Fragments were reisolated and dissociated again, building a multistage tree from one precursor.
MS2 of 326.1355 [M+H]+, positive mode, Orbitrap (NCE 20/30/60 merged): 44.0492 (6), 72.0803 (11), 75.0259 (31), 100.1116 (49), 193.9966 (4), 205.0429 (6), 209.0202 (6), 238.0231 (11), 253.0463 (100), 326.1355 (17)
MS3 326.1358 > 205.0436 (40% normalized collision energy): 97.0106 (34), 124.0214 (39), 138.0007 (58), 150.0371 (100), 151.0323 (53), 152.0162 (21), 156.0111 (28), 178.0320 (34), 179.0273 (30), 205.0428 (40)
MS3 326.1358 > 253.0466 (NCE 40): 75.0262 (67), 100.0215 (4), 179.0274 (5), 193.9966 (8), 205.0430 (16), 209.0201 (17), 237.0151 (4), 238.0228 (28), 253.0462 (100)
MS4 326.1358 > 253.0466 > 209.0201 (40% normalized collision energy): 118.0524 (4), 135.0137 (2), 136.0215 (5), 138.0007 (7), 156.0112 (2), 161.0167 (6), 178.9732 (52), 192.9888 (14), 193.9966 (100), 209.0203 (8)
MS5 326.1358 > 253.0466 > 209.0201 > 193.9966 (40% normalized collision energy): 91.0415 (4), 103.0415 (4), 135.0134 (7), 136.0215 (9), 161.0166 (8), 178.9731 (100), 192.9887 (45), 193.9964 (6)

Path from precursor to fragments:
C15H24N3OS2+ -(C5H15NS)-> C10H9N2OS+
C15H24N3OS2+ -(C4H11N)-> C11H13N2OS2+ -(C2H4O)-> C9H9N2S2+ -(CH3)-> C8H6N2S2+
- Formula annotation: C15H23N3OS2
- Can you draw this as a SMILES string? c12nc(SC)nc(OCCN(CC)CC)c1c(C)c(C)s2
